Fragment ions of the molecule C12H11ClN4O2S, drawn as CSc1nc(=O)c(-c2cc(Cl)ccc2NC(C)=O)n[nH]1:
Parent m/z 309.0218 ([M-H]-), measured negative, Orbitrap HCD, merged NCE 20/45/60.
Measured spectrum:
strong (>30%): 309.0217 [C12H10ClN4O2S-]
medium (5-30%): 41.9980 [CNO-] 166.0056 [C8H5ClNO-] 194.0116 248.9997 [C10H6ClN4S-] 267.0102 [C10H8ClN4OS-]
weak (<5%): 57.9751 151.0060 163.9900 176.0013 [C8H3ClN3-] 191.9960 193.0164 205.9700
